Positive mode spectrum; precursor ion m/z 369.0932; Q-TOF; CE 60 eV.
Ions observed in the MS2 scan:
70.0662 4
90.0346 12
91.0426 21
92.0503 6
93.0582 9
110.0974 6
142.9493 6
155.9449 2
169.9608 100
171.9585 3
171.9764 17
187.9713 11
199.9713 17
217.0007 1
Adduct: [M+H]+
Formula: C15H21BrN4O2
Smiles: COc1ncc(Br)cc1CNC(=O)NCC1CCN1C1CC1
